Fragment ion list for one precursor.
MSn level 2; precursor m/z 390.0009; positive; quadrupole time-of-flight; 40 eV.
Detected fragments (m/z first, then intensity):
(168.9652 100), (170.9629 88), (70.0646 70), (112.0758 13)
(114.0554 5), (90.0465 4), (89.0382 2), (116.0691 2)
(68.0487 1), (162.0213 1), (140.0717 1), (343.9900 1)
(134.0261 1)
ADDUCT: [M+H]+
FORMULA: C14H16BrNO5S
SMILES: O=C(O)C1CCCN1C(=O)CS(=O)(=O)Cc1cccc(Br)c1
